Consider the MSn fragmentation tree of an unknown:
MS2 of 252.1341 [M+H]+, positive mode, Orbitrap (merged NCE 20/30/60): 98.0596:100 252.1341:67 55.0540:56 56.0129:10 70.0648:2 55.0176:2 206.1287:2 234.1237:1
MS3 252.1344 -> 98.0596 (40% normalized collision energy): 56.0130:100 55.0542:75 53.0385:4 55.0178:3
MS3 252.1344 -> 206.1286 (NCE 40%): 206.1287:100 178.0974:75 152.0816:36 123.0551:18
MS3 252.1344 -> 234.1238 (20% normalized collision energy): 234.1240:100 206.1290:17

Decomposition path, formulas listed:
C12H18N3O3+ -(C7H10N2O2)-> C5H8NO+
C12H18N3O3+ -(CH2O2)-> C11H16N3O+
C12H18N3O3+ -(H2O)-> C12H16N3O2+
FORMULA	C12H17N3O3
SMILES	O=C(c1nnc(C2CCOCC2)o1)N1CCCC1
